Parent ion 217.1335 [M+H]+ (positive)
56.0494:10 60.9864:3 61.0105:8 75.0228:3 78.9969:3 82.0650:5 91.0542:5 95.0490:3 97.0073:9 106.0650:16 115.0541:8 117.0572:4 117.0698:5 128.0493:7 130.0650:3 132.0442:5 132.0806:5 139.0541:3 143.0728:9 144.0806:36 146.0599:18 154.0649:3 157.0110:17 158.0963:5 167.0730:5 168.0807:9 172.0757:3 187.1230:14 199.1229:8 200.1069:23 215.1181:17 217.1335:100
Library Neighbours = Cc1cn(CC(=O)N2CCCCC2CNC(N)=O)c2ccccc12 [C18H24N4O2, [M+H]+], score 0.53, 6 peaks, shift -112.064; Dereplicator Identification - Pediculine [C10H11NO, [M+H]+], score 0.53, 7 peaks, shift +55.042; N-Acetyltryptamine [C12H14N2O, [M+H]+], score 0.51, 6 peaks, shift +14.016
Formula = C13H16N2O
Groups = lactam, secondary amine, benzene ring, piperidine
Smiles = O=C1Nc2ccccc2CC12CCNCC2
Name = 1'H-Spiro[piperidine-4,3'-quinolin]-2'(4'H)-one
Instrument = Orbitrap ID-X, MSn scans merged into one pseudo-MS2
Collision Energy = stepped or merged NCE 20/40/45/60
